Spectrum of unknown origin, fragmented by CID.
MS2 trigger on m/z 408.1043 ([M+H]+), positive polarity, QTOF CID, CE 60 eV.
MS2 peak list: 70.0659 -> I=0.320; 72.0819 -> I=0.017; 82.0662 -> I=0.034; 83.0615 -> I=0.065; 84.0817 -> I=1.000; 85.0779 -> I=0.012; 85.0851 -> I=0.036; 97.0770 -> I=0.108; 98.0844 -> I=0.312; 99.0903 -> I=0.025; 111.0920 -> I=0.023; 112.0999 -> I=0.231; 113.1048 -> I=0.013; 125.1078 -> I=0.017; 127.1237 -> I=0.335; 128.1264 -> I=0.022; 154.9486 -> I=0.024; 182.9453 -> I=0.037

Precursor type [M+H]+; M(neutral) = 408.1043 - 1.0073 = 407.0970 Da.
Allowing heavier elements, C17H22BrN5O2 fits at +3.3 ppm (RDBE 9).
Assign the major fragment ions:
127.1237 C7H15N2+, loss of C10H8BrN3O2
112.0999 C6H12N2+, loss of C11H11BrN3O2
98.0844 C5H10N2+, loss of C12H13BrN3O2
97.0770 C5H9N2+, loss of C12H14BrN3O2
84.0817 C5H10N+, loss of C12H13BrN4O2
83.0615 C4H7N2+, loss of C13H16BrN3O2
70.0659 C4H8N+, loss of C13H15BrN4O2
The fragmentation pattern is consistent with CCN1CCN(CC(=O)NCc2noc(-c3cccc(Br)c3)n2)CC1, formula C17H22BrN5O2.
